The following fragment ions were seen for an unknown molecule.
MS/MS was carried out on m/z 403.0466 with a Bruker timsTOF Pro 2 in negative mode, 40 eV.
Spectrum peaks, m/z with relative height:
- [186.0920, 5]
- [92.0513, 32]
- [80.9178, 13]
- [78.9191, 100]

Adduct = [M-H]-
Neutral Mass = 404.0536
Precursor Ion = C19H17BrFN2O2-
Diagnostic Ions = 78.9191 = bromide
Formula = C19H18BrFN2O2
Rdbe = 11
Smiles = O=C(Nc1ccccc1)C1CCN(C(=O)c2cc(F)ccc2Br)CC1
